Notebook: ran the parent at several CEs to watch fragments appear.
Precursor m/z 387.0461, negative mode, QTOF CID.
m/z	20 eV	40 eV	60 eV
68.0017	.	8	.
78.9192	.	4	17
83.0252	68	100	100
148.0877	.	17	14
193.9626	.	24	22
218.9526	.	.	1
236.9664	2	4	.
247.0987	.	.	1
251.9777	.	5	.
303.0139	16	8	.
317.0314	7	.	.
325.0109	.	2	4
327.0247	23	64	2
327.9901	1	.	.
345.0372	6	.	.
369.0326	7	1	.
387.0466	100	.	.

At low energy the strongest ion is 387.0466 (C17H16BrN4O2-), but at high energy 83.0252 (C3H3N2O-) outgrows it.
{"adduct": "[M-H]-", "fragments": "327.0247 C15H12BrN4-; 303.0139 C14H12BrN2O-; 193.9626 C8H5BrN-; 148.0877 C8H10N3-; 83.0252 C3H3N2O-; 78.9192 Br-", "formula": "C17H17BrN4O2", "smiles": "c1(C)nc(C2(NC(=O)c3cc4ccc(Br)cc4[nH]3)CCCC2)no1"}
